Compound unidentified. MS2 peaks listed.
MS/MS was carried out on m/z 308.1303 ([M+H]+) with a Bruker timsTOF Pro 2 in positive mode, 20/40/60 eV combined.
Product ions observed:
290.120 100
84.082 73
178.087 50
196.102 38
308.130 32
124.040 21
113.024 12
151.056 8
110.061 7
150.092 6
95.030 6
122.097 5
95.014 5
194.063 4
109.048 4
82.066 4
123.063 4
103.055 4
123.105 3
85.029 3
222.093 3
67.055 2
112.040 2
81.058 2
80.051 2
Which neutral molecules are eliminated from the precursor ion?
H2O (water) to 290.120
Proposed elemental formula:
C16H18FNO4
Propose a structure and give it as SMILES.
O=C(O)C1CC1C(=O)N1CCC(Oc2ccc(F)cc2)CC1
Assigned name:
2-[4-(4-fluorophenoxy)piperidine-1-carbonyl]cyclopropane-1-carboxylic acid
